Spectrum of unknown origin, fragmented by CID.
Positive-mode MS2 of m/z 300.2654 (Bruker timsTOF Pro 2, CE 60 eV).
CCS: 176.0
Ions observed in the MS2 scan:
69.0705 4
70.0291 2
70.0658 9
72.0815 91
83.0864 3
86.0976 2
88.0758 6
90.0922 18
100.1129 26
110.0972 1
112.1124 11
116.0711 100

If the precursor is [M+H]+, then M = 300.2654 - 1.0073 = 299.2581 Da.
There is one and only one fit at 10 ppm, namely C16H33N3O2 (error +2.8 ppm, RDBE 2).
Interpreting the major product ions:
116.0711 C5H10NO2+, loss of C11H24N2
112.1124 C7H14N+, loss of C9H20N2O2
100.1129 C6H14N+, loss of C10H20N2O2
90.0922 C4H12NO+, loss of C12H22N2O
88.0758 C4H10NO+, loss of C12H24N2O
72.0815 C4H10N+, loss of C12H24N2O2
70.0658 C4H8N+, loss of C12H26N2O2
69.0705 C5H9+, loss of C11H25N3O2
Matched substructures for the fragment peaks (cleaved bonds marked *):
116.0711 *C(=O)N(C)C(C)CO
112.1124 *C(*)N1CCCCCC1
100.1129 *N1CCCCCC1
90.0922 *N(C)C(C)CO
Pretty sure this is CC(C)C(CNC(=O)N(C)C(C)CO)N1CCCCCC1 - formula checks out as C16H33N3O2.
